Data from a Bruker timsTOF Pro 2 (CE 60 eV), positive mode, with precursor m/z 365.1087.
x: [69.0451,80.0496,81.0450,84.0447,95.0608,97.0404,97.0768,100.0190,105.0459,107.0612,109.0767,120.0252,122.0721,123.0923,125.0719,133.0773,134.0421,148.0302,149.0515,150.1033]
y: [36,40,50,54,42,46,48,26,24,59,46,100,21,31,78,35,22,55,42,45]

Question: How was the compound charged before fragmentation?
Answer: [M+H]+
Question: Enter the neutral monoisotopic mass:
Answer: 364.1005
Question: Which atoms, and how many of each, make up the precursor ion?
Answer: C16H18FN4O3S+
Question: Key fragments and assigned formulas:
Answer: 120.0252 C7H3FN+, 84.0447 C4H6NO+, 81.0450 C4H5N2+
Question: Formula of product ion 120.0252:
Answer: C7H3FN+
Question: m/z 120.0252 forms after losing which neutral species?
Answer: C9H15N3O3S
Question: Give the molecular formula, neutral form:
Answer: C16H17FN4O3S
Question: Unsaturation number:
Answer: 10
Question: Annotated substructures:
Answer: nitrile; sulfonamide; benzene ring; pyrazole; aryl fluoride
Question: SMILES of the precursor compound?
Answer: CCn1cc(C2OCCC2NS(=O)(=O)c2cccc(F)c2C#N)cn1
Question: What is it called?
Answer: 2-cyano-N-[(2R,3S)-2-(1-ethyl-1H-pyrazol-4-yl)oxolan-3-yl]-3-fluorobenzene-1-sulfonamide
